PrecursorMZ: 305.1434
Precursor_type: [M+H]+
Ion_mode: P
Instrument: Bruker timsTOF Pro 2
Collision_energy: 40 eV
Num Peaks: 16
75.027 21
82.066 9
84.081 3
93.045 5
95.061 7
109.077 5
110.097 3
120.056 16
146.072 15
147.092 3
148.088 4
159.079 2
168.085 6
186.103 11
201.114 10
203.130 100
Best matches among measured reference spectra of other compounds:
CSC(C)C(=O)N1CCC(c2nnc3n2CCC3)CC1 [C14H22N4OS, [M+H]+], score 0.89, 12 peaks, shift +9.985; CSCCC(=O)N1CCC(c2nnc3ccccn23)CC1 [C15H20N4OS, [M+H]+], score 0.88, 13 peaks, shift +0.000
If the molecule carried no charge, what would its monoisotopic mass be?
304.1358
Formula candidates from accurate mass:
C15H20N4OS (+1.1 ppm), C20H17FN2 (-4.8 ppm), C8H17FN10S (+6.2 ppm), C7H19ClF2N8O (+7.5 ppm), C15H17FN4O2 (+8.4 ppm); 32 CHNOPSFCl formulas within 10 ppm
Which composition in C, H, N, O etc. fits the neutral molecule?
C15H20N4OS
Assign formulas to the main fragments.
203.130 C11H15N4+, 120.056 C6H6N3+, 75.027 C3H7S+
What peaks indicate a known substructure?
84.081 = tetrahydropyridinium (piperidine type)
Identify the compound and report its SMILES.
CSC(C)C(=O)N1CCC(c2nnc3ccccn23)CC1
